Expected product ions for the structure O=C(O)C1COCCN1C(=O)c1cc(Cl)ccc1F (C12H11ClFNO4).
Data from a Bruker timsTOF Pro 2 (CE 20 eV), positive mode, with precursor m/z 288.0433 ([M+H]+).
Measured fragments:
86.060	5	C4H8NO+
156.986	100	C7H3ClFO+
242.038	79	C11H10ClFNO2+
CCS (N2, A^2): 157.8
